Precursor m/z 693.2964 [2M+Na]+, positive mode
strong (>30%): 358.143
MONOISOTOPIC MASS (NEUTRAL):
335.1533
Deduce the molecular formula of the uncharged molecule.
C18H22FNO4
MS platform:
Bruker timsTOF Pro 2
CE:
40 eV
CCS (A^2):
248.2
